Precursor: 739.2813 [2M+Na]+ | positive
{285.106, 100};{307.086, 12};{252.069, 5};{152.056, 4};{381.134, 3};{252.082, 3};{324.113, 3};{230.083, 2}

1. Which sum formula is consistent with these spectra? C18H22N4O2S
2. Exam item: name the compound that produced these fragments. 3-methyl-1-{2-[(1-phenyl-4,5,6,7-tetrahydro-1H-1,3-benzodiazol-2-yl)sulfanyl]propanoyl}urea
3. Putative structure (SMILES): N(C)C(=O)NC(=O)C(C)Sc1nc2c(n1-c1ccccc1)CCCC2
4. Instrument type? Bruker timsTOF Pro 2
5. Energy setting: 60 eV
6. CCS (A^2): 280.4
